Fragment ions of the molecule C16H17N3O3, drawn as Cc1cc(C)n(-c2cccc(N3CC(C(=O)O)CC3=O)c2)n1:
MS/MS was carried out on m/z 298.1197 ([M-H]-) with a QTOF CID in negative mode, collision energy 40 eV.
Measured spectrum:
186.1037 100 C11H12N3-
99.0077 46 C4H3O3-
254.1263 9
212.0838 4 C12H10N3O-
184.0857 3
95.0606 3 C5H7N2-
241.1187 2
Collision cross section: 182.0
